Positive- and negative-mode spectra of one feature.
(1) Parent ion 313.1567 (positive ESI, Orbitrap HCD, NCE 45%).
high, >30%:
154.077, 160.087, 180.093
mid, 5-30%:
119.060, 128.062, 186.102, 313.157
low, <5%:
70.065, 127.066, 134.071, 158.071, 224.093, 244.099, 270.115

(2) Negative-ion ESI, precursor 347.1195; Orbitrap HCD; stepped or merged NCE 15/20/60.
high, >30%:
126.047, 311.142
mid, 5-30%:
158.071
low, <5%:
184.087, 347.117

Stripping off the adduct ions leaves 312.1494 from 313.1567 as [M+H]+, 312.1501 from 347.1195 as [M+Cl]-.
{"formula": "C16H17FN6", "fragments": "from the [M+Cl]- precursor, 311.142 C16H16FN6-", "smiles": "Cc1ncnc(N2CCN(c3nc4ccccc4[nH]3)CC2)c1F"}
